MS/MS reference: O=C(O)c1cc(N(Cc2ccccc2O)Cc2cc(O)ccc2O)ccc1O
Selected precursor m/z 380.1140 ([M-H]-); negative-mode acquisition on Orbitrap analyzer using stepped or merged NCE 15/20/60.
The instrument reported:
{107.038, 3} {108.045, 100} {152.035, 96} {258.076, 65} {274.071, 80} {380.113, 11}
